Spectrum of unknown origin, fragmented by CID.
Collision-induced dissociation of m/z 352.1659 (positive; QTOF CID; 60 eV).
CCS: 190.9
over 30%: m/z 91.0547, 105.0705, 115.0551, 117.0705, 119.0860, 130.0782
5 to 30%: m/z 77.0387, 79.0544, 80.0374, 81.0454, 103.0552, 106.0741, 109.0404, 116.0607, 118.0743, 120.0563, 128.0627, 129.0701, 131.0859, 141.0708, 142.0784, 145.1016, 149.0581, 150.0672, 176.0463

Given [M+H]+, one obtains M = 352.1659 - 1.0073 = 351.1586 Da.
Mass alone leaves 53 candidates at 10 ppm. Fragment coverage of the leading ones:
C20H21N3O3 +0.9 ppm, 98%
C17H22FN3O4 -2.3 ppm, 98%
C14H22N7O2P +3.9 ppm, 98%
C13H18FN9O2 +5.3 ppm, 98%
Equal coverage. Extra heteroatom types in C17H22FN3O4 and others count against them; C20H21N3O3 stands (+0.9 ppm, RDBE 12).
So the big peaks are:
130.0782 C10H10+, loss of C10H12N3O3
117.0705 C9H9+, loss of C11H13N3O3
115.0551 C9H7+, loss of C11H15N3O3
105.0705 C8H9+, loss of C12H13N3O3
91.0547 C7H7+, loss of C13H15N3O3
Explained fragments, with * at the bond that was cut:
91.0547 *c1ccc(C)cc1
Answer: C20H21N3O3, Cc1ccc(C2(C(=O)Nc3cnc4onc(C)c4c3)CCOCC2)cc1
